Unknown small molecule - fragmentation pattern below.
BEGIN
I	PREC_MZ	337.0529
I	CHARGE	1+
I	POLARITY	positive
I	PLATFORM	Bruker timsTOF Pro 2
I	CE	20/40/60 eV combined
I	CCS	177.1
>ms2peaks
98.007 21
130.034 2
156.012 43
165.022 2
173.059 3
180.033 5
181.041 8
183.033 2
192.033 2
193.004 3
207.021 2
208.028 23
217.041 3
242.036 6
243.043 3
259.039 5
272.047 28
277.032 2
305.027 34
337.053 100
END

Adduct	[M+H]+
Neutral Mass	336.0448
Precursor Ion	C14H14ClN4O2S+
Fragments	305.027 C13H10ClN4OS+; 272.047 C13H10N3O2S+; 156.012 C6H6NO2S+
Neutral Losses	CH4O (methanol) to 305.027
Formula	C14H13ClN4O2S
Rdbe	10
Smiles	COCc1nc(C(=O)Nc2nc3cc(Cl)ccc3n2C)cs1
